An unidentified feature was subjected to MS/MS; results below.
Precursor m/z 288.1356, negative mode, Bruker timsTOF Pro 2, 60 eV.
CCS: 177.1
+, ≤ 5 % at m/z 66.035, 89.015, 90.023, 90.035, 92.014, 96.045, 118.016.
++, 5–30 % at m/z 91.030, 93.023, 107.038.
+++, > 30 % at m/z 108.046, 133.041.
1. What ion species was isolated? [M-H]-
2. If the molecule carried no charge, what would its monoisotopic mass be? 289.1426
3. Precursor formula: C15H18N3O3-
4. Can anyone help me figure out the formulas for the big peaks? 133.041 C7H5N2O-, 108.046 C6H6NO-, 107.038 C6H5NO-, 96.045 C5H6NO-, 93.023 C5H3NO-, 92.014 C5H2NO-, 91.030 C5H3N2-, 90.035 C6H4N-
5. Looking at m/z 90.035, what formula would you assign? C6H4N-
6. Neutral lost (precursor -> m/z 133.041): C8H13NO2
7. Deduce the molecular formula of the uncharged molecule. C15H19N3O3
8. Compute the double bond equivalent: 8
9. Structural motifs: amide, phenol, pyridine
10. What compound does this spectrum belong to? N-[(3,5-diethyl-1,2-oxazol-4-yl)methyl]-6-hydroxy-2-methylpyridine-3-carboxamide
11. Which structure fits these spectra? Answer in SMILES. CCc1noc(CC)c1CNC(=O)c1ccc(O)nc1C
